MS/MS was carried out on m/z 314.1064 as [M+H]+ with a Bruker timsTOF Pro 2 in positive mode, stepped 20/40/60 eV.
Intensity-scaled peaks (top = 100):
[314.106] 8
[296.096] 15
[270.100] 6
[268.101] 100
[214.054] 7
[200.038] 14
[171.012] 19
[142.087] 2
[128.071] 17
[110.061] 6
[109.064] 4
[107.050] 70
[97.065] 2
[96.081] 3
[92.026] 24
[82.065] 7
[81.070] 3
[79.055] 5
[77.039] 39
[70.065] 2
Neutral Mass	313.0984
Precursor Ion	C14H20NO5S+
Neutral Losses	CH2O2 (formic acid (or H2O + CO)) to 268.101
Diagnostic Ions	77.039 = phenyl
Formula	C14H19NO5S
Smiles	COc1cccc(S(=O)(=O)N2CC(C(=O)O)CCC2C)c1
